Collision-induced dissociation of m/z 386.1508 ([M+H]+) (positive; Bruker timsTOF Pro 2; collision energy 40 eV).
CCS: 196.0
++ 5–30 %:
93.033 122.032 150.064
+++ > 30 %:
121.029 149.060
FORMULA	C23H19N3O3
FRAGMENTS	149.060 C9H9O2+; 121.029 C7H5O2+; 93.033 C6H5O+
RDBE	16
GROUPS	amide; benzene ring
SMILES	CCOc1ccccc1C(=O)Nc1ccccc1-c1nc2ccccc2nc1O
